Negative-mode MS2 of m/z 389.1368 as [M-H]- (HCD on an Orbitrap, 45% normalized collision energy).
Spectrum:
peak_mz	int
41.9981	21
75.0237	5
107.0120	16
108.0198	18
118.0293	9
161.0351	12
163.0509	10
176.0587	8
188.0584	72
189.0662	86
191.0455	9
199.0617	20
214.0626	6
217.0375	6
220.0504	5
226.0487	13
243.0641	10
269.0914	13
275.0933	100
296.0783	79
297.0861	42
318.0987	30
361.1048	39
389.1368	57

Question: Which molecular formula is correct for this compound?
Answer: C20H18N6O3
Question: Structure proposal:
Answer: CCn1c(=O)[nH]c2cc(C(=O)Nc3cnn(Cc4cccnc4)c3)ccc2c1=O
